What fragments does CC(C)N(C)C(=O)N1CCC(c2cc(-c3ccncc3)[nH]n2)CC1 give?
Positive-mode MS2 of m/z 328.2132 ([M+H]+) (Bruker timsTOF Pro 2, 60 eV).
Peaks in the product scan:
79.043:238 80.051:122 81.058:83 104.050:146 105.046:573 117.060:125 130.066:96 143.074:213 144.081:167 156.082:247 159.082:103 172.088:785 184.088:999 185.095:719 198.104:349 212.119:90 227.130:108 229.145:102 255.125:264
Collision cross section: 189.2
